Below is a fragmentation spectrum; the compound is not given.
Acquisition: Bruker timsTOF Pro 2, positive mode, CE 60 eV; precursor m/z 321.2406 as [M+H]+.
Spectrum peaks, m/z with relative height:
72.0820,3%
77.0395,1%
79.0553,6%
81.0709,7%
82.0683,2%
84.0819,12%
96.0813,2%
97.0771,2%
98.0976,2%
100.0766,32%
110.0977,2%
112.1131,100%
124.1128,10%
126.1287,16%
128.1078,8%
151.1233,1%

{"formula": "C16H28N6O", "smiles": "CC(c1nnnn1C1CC1)N1CCCCC1CN1CCOCC1"}
